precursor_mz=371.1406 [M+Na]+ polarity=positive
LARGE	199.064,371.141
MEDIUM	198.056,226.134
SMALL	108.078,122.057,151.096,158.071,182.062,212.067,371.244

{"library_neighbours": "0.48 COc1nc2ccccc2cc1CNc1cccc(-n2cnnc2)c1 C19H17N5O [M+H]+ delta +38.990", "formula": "C18H24N2O3S", "smiles": "CCC(CC)NC(=O)CS(=O)Cc1coc(-c2ccc(C)cc2)n1", "instrument": "Bruker timsTOF Pro 2", "collision_energy": "20/40/60 eV combined", "ccs": "275.3"}
